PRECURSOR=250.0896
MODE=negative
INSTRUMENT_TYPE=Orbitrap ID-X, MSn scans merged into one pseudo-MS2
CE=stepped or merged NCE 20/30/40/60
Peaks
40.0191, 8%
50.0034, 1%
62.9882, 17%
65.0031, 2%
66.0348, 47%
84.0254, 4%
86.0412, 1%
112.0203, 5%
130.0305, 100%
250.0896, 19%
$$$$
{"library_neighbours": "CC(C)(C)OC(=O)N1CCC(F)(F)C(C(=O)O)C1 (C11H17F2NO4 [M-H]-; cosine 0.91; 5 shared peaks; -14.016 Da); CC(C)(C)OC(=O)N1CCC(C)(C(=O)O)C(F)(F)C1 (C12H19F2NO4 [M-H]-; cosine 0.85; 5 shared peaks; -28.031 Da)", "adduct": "[M-H]-", "candidate_formulas": "C10H15F2NO4 (-0.2 ppm), C8H18ClN5S (-1.1 ppm), C6H14FN7OS (+1.7 ppm), C13H14FNO3 (+4.4 ppm); 5 CHNOPSFCl formulas within 5 ppm", "formula": "C10H15F2NO4", "rdbe": "3", "smiles": "CC(C)(C)OC(=O)N1CC(C(=O)O)(C(F)F)C1"}
